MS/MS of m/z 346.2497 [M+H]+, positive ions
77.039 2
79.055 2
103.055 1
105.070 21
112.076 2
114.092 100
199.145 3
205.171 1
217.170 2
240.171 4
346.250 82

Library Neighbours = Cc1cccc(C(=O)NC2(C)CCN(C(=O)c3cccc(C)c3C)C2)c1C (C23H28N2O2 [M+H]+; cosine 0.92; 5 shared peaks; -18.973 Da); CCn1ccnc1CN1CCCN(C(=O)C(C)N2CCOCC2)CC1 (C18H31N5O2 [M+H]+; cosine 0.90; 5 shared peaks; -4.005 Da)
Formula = C20H31N3O2
Rdbe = 7
Groups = amide; tertiary amine; benzene ring; morpholine
Smiles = Cc1ccc(CN2CCCN(C(=O)CN3CCOCC3C)CC2)cc1
Instrument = Bruker timsTOF Pro 2
Collision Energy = 20/40/60 eV combined
Ccs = 183.4
